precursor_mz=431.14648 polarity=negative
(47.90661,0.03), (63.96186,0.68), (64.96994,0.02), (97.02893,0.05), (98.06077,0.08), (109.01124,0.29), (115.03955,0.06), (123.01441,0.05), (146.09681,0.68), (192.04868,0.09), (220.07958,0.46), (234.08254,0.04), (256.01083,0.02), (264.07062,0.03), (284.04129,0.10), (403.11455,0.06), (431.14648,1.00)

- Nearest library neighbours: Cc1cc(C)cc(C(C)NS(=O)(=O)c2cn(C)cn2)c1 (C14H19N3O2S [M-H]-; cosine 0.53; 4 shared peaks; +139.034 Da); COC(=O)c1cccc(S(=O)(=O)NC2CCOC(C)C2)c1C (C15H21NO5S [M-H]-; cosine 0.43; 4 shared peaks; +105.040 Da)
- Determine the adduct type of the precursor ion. [M-H]-
- Which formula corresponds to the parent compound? C22H28N2O3S2
- Functional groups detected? amide, sulfonamide, benzene ring, thiophene
- Top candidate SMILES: c1cc(C(C)NS(=O)(=O)c2cc3c(s2)CCN(C(=O)C2CCC2)C3)ccc1CC
- Compound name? 5-CYCLOBUTANECARBONYL-N-[1-(4-ETHYLPHENYL)ETHYL]-4H,5H,6H,7H-THIENO[3,2-C]PYRIDINE-2-SULFONAMIDE
- MS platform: Orbitrap ID-X
- Collision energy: stepped or merged NCE 20/45/60
